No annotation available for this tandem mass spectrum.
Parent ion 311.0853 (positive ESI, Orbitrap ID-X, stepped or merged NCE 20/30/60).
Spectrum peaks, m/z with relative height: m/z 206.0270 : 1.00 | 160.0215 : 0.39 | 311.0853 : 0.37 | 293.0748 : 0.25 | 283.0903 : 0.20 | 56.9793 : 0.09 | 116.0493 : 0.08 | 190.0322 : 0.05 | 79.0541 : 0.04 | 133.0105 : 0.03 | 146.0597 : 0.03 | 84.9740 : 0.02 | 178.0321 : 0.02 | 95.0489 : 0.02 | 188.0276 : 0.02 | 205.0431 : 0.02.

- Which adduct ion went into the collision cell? [M+H-H2O]+
- Formula: C17H16N2O3S
- What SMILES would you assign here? OC(C)(CNC(=O)c1csc(-c2ccccc2)n1)c1ccco1
